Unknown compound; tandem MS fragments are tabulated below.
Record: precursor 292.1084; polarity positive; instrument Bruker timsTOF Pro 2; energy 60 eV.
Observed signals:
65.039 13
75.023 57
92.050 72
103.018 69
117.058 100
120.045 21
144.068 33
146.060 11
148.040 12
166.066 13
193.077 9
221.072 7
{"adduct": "[M+H]+", "formula": "C17H13N3O2", "smiles": "NC(=O)c1cccc(C(=O)Nc2cccc3ncccc23)c1"}
